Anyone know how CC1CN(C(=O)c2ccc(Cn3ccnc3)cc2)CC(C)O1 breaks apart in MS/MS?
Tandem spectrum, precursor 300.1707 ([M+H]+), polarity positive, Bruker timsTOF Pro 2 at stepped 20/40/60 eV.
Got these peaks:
89.040 (4, C7H5+), 90.047 (11, C7H6+), 91.055 (55, C7H7+), 105.071 (5), 112.077 (3, C6H10NO+), 114.092 (6, C6H12NO+), 118.042 (11), 146.097 (3, C10H12N+), 174.092 (4, C11H12NO+), 204.139 (21, C13H18NO+), 232.135 (100, C14H18NO2+), 300.171 (72, C17H22N3O2+)
